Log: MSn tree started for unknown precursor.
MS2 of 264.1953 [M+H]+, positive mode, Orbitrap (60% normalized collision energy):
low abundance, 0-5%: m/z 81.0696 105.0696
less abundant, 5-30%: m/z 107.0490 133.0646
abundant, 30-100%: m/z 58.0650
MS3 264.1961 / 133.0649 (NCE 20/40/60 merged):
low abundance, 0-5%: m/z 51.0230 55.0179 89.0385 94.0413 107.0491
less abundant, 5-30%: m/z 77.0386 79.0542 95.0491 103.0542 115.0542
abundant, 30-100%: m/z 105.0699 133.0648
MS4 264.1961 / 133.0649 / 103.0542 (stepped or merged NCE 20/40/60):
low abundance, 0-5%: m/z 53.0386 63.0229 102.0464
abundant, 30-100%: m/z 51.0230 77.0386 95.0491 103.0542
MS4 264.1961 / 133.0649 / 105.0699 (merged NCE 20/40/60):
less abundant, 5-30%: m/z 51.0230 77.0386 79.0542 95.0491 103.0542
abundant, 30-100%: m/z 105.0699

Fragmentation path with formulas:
C16H26NO2+, minus C7H17NO gives C9H9O+, minus CH2O gives C8H7+
C16H26NO2+, minus C7H17NO gives C9H9O+, minus CO gives C8H9+
{"formula": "C16H25NO2", "smiles": "CN(C)CC(c1ccc(O)cc1)C1(O)CCCCC1", "name": "Desvenlafaxine"}
